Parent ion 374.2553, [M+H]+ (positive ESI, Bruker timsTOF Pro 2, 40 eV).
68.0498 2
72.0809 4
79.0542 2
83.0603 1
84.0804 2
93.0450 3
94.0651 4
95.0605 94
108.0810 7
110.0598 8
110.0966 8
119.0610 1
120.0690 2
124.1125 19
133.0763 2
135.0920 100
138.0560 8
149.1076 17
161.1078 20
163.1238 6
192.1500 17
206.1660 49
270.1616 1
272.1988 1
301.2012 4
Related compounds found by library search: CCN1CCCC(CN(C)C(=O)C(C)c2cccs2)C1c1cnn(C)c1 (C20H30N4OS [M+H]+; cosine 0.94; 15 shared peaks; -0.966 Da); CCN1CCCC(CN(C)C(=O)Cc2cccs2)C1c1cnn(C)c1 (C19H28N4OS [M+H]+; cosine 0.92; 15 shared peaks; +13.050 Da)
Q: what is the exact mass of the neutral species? 373.2478
Possible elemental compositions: C20H31N5O2 (+0.7 ppm), C20H39NOS2 (+1.9 ppm), C18H30F3N5 (+7.2 ppm); 19 CHNOPSFCl formulas within 10 ppm
Elemental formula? C20H31N5O2
Assign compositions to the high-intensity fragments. 206.1660 C12H20N3+, 161.1078 C10H13N2+, 135.0920 C8H11N2+, 124.1125 C8H14N+, 95.0605 C5H7N2+
Functional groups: amide; tertiary amine; piperidine; pyrazole
What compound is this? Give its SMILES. CCN1CCCC(CN(C)C(=O)Cc2c(C)noc2C)C1c1cnn(C)c1
